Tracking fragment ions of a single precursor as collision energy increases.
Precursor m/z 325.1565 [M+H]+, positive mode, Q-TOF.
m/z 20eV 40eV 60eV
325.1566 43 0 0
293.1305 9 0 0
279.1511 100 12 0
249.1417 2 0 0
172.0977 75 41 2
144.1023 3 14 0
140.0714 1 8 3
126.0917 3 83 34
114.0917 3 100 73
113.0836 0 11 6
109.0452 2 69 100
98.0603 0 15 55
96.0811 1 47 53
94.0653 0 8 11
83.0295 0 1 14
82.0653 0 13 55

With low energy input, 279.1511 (C15H20FN2O2+) is the prominent product ion; with high energy input, 109.0452 (C7H6F+) is.
Fragments	279.1511 C15H20FN2O2+, 172.0977 C8H14NO3+, 144.1023 C7H14NO2+, 126.0917 C7H12NO+, 114.0917 C6H12NO+, 113.0836 C6H11NO+, 109.0452 C7H6F+, 98.0603 C5H8NO+
Formula	C16H21FN2O4
Smiles	COCC1(C(=O)O)CCCN1CC(=O)NCc1ccc(F)cc1
Name	1-({[(4-fluorophenyl)methyl]carbamoyl}methyl)-2-(methoxymethyl)pyrrolidine-2-carboxylic acid
